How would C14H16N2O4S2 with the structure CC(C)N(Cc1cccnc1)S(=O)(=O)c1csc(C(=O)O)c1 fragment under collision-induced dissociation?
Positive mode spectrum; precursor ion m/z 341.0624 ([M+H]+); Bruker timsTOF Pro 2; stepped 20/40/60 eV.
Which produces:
30-100%	341.064 / 135.093
5-30%	94.066 / 93.058 / 120.069
0-5%	323.053 / 107.062 / 92.051 / 299.016 / 149.108 / 118.066
